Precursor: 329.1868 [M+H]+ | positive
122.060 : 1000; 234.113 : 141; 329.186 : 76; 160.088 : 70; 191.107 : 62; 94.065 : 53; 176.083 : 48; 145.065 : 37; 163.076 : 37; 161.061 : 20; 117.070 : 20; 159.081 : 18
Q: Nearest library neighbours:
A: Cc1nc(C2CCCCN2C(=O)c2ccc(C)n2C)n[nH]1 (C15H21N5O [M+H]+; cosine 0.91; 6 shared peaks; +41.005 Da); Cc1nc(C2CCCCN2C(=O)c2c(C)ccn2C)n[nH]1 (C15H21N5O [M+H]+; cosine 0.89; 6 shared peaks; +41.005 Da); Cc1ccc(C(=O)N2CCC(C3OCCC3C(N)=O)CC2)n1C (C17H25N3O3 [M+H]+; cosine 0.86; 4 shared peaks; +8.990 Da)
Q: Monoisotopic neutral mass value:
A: 328.1787
Q: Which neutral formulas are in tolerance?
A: C19H24N2O3 (+2.5 ppm), C9H25FN8O2S (-3.0 ppm), C10H29N6O2PS (-4.6 ppm); 39 CHNOPSFCl formulas within 10 ppm
Q: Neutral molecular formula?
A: C19H24N2O3
Q: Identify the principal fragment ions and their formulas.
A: 234.113 C13H16NO3+; 160.088 C11H12O+; 122.060 C7H8NO+
Q: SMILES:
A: COc1cc2c(cc1OC)CCN(C(=O)c1ccc(C)n1C)CC2
Q: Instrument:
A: Bruker timsTOF Pro 2
Q: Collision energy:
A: 20/40/60 eV combined
Q: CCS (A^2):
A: 176.2
